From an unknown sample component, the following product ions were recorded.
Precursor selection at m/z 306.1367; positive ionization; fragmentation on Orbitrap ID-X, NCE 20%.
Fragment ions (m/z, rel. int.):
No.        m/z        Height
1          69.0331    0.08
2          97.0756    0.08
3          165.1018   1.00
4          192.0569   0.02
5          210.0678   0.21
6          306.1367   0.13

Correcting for [M+H]+, the parent compound comes out at 306.1367 - 1.0073 = 305.1294 Da.
We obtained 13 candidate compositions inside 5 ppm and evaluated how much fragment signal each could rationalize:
C16H20ClN3O -0.2 ppm, 100%
C15H20N3O2P +0.4 ppm, 100%
C11H17F2N5O3 -1.7 ppm, 84%
C14H16FN5O2 +2.0 ppm, 100%
C12H21FN3O3P -3.4 ppm, 99%
Equal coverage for C16H20ClN3O and C15H20N3O2P in the MS/MS; the formula we report is C16H20ClN3O (-0.2 ppm, RDBE 8).
Peak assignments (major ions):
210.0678 C11H13ClNO+, loss of C5H8N2
165.1018 C9H13N2O+, loss of C7H8ClN
97.0756 C5H9N2+, loss of C11H12ClNO
69.0331 C4H5O+, loss of C12H16ClN3
Matched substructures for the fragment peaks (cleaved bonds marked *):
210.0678 *CC(C)C(=O)Nc1cc(Cl)ccc1C
165.1018 *C(=O)C(C)Cn1nc(C)cc1C
97.0756 *n1nc(C)cc1C
69.0331 *CC(C)C(*)=O
So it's Cc1cc(C)n(CC(C)C(=O)Nc2cc(Cl)ccc2C)n1, which fits C16H20ClN3O.
